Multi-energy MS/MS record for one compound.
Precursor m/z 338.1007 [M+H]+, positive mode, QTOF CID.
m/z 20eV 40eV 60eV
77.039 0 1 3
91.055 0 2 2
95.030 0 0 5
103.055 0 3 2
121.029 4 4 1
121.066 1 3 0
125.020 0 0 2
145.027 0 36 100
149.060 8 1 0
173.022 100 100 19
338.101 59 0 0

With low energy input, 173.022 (C8H4F3O+) is the prominent product ion; with high energy input, 145.027 (C7H4F3+) is.
{"fragments": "173.022 C8H4F3O+, 145.027 C7H4F3+", "formula": "C17H14F3NO3", "smiles": "O=C(NCC1COc2ccccc2O1)c1ccc(C(F)(F)F)cc1"}
